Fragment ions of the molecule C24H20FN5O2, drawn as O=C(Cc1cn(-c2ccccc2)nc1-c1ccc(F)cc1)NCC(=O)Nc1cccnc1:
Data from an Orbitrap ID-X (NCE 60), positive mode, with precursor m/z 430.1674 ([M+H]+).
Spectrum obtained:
Tall (over 30%): 95.060; 107.060; 148.055; 251.098 | Medium (5 to 30%): 104.049; 117.057; 130.065; 152.081; 234.071; 235.079; 250.090; 279.093
